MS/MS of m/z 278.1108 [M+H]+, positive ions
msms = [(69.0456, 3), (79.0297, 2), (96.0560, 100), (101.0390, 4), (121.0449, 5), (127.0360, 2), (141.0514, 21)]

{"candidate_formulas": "C14H13F2N3O (+3.1 ppm), C8H15N5O6 (+4.7 ppm), C14H16FN3S (-5.0 ppm), C8H15F4N3O3 (-5.2 ppm), C9H16FN5O2S (+9.6 ppm); 23 CHNOPSFCl formulas within 10 ppm", "formula": "C14H13F2N3O", "precursor_ion": "C14H14F2N3O+", "fragments": "141.0514 C8H7F2+; 121.0449 C8H6F+; 101.0390 C8H5+; 96.0560 C4H6N3+", "smiles": "CC(CC(=O)Nc1cnccn1)c1ccc(F)cc1F", "instrument": "Bruker timsTOF Pro 2", "collision_energy": "40 eV", "ccs": "162.7"}
